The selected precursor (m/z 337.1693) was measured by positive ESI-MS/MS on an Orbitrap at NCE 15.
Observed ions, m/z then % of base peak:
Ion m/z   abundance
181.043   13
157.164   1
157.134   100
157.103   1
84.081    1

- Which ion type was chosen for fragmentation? [M+H]+
- Proposed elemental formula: C16H24N4O2S
- Formula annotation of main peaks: 181.043 C8H9N2OS+, 157.134 C8H17N2O+
- Total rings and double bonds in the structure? 7
- Write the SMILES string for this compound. N1(C(=O)Nc2nc3c(s2)CCCC3)CCC(N(C)C(C)=O)CC1
